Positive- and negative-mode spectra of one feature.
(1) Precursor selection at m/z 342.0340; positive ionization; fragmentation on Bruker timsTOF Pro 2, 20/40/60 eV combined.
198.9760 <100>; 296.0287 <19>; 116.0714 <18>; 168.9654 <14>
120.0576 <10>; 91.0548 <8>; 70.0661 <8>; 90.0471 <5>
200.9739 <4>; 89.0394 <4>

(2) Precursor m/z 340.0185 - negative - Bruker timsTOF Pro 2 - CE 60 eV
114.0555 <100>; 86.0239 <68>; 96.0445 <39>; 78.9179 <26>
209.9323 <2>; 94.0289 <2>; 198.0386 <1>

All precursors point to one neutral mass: 341.0267 from 342.0340 as [M+H]+; 341.0258 from 340.0185 as [M-H]-.
{"formula": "C14H16BrNO4", "fragments": "from the [M-H]- precursor, 114.0555 C5H8NO2-, 96.0445 C5H6NO-, 86.0239 C3H4NO2-, 78.9179 Br-", "name": "1-[2-(2-bromo-5-methoxyphenyl)acetamido]cyclobutane-1-carboxylic acid", "smiles": "COc1ccc(Br)c(CC(=O)NC2(C(=O)O)CCC2)c1"}
